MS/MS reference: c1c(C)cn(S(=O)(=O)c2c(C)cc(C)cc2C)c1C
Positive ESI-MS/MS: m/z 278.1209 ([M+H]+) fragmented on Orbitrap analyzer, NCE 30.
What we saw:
119.0854:100
137.0960:65
183.0477:4
91.0540:3
